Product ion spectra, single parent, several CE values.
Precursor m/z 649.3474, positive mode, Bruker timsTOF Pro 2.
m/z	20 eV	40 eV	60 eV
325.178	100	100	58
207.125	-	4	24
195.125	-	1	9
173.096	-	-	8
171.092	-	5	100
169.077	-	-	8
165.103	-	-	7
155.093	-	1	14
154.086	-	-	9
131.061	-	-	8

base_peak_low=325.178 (C17H21N6O+); base_peak_high=171.092 (C11H11N2+)
adduct: [2M+H]+
fragments: 325.178 C17H21N6O+, 207.125 C10H15N4O+, 171.092 C11H11N2+, 155.093 C6H11N4O+
formula: C17H20N6O
smiles: CN(Cc1cc(=O)[nH]c(N)n1)C1CCN(c2ccc(C#N)cc2)C1
